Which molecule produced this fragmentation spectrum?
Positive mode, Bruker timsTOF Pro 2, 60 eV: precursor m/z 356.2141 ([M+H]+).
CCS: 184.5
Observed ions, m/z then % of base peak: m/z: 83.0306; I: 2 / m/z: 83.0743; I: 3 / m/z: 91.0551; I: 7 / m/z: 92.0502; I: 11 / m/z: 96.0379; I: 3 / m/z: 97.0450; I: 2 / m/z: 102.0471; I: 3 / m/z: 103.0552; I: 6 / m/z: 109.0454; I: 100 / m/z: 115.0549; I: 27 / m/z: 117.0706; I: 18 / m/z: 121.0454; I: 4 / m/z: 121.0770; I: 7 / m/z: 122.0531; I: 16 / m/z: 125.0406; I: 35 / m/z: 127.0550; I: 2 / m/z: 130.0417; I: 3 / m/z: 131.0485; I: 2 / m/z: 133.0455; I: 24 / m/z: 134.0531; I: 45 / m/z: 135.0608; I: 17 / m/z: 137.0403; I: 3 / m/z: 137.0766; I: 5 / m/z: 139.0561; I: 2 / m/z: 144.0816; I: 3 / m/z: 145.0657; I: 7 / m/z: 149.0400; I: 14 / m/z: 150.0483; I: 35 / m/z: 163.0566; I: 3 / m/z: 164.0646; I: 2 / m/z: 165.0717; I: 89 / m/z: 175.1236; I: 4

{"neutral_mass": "355.2060", "precursor_ion": "C21H27FN3O+", "fragments": "165.0717 C10H10FO+; 134.0531 C9H7F+; 133.0455 C9H6F+; 125.0406 C7H6FO+; 109.0454 C7H6F+", "diagnostic_ions": "109.0454 = fluorobenzyl", "formula": "C21H26FN3O", "rdbe": "10", "groups": "methoxy; secondary amine; tertiary amine; benzene ring; pyridine; piperidine; aryl fluoride", "smiles": "COc1ccc2c(c1F)CCC2NC1CCN(Cc2ccccn2)CC1"}
